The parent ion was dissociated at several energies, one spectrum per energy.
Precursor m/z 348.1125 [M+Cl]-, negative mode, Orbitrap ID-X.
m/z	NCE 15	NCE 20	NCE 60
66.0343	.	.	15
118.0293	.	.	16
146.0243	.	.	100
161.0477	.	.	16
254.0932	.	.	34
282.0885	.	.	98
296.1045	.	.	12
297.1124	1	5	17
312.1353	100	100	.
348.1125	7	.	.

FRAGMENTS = 312.1353 C17H18N3O3-; 297.1124 C16H15N3O3-; 296.1045 C16H14N3O3-; 282.0885 C15H12N3O3-; 254.0932 C14H12N3O2-; 118.0293 C7H4NO-; 66.0343 C4H4N-
FORMULA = C17H19N3O3
SMILES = COc1cc2cc(C(=O)NCCn3cccc3)[nH]c2cc1OC
